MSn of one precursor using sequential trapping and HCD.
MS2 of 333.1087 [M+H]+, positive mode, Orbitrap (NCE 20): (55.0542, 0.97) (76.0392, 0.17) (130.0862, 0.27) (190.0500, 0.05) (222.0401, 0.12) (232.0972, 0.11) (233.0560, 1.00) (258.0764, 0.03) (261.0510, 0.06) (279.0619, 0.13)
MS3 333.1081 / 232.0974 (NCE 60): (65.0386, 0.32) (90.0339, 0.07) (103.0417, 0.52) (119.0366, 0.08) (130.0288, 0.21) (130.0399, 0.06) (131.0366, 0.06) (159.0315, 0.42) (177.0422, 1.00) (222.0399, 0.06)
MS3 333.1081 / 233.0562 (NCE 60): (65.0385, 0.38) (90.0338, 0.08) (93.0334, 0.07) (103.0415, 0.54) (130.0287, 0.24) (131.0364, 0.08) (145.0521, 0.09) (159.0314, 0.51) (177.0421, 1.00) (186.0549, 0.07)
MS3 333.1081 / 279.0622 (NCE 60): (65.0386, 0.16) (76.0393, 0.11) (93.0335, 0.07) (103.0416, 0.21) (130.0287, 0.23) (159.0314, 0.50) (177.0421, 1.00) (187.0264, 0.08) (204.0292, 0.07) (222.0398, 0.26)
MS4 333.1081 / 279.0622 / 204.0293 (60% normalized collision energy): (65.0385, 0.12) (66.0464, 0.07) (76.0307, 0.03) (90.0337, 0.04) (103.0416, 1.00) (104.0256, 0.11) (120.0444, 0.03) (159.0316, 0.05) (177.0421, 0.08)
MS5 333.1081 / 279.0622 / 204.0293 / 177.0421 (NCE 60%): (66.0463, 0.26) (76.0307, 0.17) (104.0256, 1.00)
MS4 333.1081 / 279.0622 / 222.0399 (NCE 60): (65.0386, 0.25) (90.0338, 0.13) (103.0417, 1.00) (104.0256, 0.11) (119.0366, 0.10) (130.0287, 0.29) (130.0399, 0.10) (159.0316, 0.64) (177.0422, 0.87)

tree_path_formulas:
C16H17N2O6+, minus C3H3NO3 gives C13H14NO3+
C16H17N2O6+, minus C5H8O2 gives C11H9N2O4+
C16H17N2O6+, minus C4H6 gives C12H11N2O6+, minus C2H5NO2 gives C10H6NO4+
C16H17N2O6+, minus C4H6 gives C12H11N2O6+, minus C2H3NO gives C10H8NO5+
- Which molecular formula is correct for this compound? C16H16N2O6
- Which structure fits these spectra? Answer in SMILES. O=C(O)CNC(=O)c1c(O)c2ccccc2n(OCC2CC2)c1=O
- Best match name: Desidustat
